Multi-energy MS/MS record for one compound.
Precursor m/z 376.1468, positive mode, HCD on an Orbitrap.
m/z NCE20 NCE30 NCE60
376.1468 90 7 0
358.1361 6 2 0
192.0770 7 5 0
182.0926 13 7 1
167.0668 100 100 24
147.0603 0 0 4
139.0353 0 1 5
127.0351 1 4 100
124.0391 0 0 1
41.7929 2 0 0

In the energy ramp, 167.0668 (C10H9F2+) starts as the base peak and 127.0351 (C7H5F2+) ends as it.
{"adduct": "[M+H]+", "fragments": "182.0926 C8H12N3O2+; 167.0668 C10H9F2+; 127.0351 C7H5F2+", "formula": "C19H19F2N3O3", "smiles": "c12nc(CNC(=O)C3(c4c(F)cccc4F)CCC3)[nH]c(=O)c1COCC2"}
